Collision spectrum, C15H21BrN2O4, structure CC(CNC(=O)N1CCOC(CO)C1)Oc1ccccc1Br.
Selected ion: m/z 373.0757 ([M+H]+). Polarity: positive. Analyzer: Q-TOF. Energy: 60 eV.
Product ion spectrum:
70.030	472
72.046	155
72.082	129
74.061	348
80.050	59
82.066	317
86.061	141
88.040	632
88.076	166
94.039	62
98.062	123
99.045	60
100.077	985
114.057	140
118.087	999
144.065	81
